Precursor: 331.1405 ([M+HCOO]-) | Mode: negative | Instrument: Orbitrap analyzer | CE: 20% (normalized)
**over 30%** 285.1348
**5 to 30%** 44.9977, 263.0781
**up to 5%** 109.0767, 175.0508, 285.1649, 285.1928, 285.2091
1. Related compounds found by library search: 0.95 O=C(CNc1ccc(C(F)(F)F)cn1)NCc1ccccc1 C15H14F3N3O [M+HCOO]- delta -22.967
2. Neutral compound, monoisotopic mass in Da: 286.1430
3. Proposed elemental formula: C15H18N4O2
4. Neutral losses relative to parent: CH2O2 (formic acid from the adduct) to 285.1348
5. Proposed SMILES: Cc1ccc(C(N)=O)cc1NC(=O)c1cnn(C(C)C)c1
